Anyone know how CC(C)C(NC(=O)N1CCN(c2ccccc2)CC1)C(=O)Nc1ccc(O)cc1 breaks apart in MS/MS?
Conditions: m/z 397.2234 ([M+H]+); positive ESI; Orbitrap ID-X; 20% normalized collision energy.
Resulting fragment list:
# 质荷比 | 相对强度 (%) | 归属
163.123 | 42.6 | C10H15N2+
189.102 | 9.9 | C11H13N2O+
212.083 | 2.7 | C12H10N3O+
260.175 | 100.0 | C15H22N3O+
288.171 | 71.6 | C16H22N3O2+
